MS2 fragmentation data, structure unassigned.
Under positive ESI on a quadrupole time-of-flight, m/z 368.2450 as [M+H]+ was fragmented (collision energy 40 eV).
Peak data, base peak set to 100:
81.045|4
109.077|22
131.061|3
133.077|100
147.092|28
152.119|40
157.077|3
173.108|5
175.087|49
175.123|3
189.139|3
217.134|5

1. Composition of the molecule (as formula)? C21H29N5O
2. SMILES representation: c1cc(C23CCC(C2)C3C(=O)N2CCCc3c(cnn3C)C2)n(C(C)C)n1
